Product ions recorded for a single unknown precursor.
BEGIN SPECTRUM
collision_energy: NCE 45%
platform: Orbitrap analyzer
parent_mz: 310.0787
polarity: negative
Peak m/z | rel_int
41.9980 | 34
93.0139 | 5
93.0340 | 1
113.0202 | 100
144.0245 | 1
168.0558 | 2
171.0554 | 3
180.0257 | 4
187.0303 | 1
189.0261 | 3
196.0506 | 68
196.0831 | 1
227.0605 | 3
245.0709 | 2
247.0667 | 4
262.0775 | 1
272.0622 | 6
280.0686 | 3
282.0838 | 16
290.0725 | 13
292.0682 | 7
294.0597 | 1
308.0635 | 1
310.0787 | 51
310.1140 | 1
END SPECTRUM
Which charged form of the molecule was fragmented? [M-H]-
Composition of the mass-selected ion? C17H10F2N3O-
Which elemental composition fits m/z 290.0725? C17H9FN3O-
Which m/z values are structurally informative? 41.9980 = cyanate
Anyone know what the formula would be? C17H11F2N3O
What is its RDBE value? 13
Inferred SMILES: O=C(Nc1cnc(-c2ccccc2)nc1)c1ccc(F)c(F)c1
